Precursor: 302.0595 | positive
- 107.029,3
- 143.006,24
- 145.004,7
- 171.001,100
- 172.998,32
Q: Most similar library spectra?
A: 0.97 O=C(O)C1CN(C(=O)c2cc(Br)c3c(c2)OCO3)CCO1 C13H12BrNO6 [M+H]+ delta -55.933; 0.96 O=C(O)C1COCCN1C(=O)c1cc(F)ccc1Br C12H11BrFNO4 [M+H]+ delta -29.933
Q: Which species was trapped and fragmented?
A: [M+H]+
Q: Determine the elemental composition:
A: C13H13ClFNO4
Q: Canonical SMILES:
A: Cc1cc(C(=O)N2CCOC(C(=O)O)C2)c(Cl)cc1F
Q: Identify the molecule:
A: 4-(2-chloro-4-fluoro-5-methylbenzoyl)morpholine-2-carboxylic acid
Q: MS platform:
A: Bruker timsTOF Pro 2
Q: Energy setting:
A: 40 eV
Q: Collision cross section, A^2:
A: 159.6
